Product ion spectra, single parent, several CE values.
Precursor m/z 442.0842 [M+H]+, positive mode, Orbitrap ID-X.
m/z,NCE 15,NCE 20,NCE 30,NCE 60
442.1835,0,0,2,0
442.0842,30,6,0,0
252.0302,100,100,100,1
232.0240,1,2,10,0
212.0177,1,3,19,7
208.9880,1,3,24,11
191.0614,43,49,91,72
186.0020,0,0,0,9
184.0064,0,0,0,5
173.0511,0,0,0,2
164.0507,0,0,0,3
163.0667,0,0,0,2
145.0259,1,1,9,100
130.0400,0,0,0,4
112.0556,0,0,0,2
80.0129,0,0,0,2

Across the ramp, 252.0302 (C9H9F3NO2S+) is the base peak at the low end and 145.0259 (C7H4F3+) at the high end.
1. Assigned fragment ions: 252.0302 C9H9F3NO2S+, 212.0177 C9H7FNO2S+, 208.9880 C7H4F3O2S+, 191.0614 C10H8FN2O+, 145.0259 C7H4F3+
2. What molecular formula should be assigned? C19H15F4N3O3S
3. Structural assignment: O=S(=O)(NCCOc1ccc(-c2ccc(F)cc2)nn1)c1ccccc1C(F)(F)F
